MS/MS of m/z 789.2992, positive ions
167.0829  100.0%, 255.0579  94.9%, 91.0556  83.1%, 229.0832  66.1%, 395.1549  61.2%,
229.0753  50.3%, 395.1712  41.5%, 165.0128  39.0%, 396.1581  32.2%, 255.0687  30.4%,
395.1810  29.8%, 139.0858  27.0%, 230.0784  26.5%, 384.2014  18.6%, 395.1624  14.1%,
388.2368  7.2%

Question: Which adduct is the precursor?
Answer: [2M+H]+
Question: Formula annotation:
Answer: C21H22N4O2S
Question: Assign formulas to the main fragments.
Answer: 165.0128 C7H5N2OS+, 139.0858 C7H11N2O+, 91.0556 C7H7+
Question: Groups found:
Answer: amide, lactam, benzene ring, piperidine, thiophene, pyrazole
Question: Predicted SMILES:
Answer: Cc1nn(Cc2ccccc2)c2sc(C(=O)N3CCCC4C(=O)NCC43)cc12
Question: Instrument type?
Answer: Bruker timsTOF Pro 2
Question: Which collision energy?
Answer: 60 eV
Question: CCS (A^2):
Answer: 279.7
